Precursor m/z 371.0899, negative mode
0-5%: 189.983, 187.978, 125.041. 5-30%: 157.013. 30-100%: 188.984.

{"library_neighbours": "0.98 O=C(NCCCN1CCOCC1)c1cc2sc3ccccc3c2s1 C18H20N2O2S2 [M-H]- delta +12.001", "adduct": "[M-H]-", "candidate_formulas": "C19H20N2O2S2 (+1.5 ppm), C19H12F4N4 (-7.1 ppm), C15H16N8S2 (+8.7 ppm), C10H15F3N6O6 (-9.0 ppm); 149 CHNOPSFCl formulas within 10 ppm", "formula": "C19H20N2O2S2", "precursor_ion": "C19H19N2O2S2-", "fragments": "188.984 C10H5S2-", "smiles": "c1(C(=O)NCC(C)CN2CCCC2=O)cc2sc3ccccc3c2s1", "instrument": "Bruker timsTOF Pro 2", "collision_energy": "60 eV", "ccs": "195.0"}
